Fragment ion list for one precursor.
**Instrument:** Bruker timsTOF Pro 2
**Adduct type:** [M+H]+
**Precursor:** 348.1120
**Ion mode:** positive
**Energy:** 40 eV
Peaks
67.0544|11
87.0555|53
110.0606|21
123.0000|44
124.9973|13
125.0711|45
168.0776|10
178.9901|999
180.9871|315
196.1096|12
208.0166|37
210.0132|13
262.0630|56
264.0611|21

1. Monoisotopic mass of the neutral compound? 347.1037
2. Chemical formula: C17H18ClN3O3
3. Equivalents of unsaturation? 10
4. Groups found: amide; urea; benzene ring; piperidine; furan; aryl chloride
5. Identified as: 1-[1-(5-chloro-1-benzofuran-2-carbonyl)piperidin-4-yl]imidazolidin-2-one
6. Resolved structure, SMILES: O=C(c1cc2cc(Cl)ccc2o1)N1CCC(N2CCNC2=O)CC1
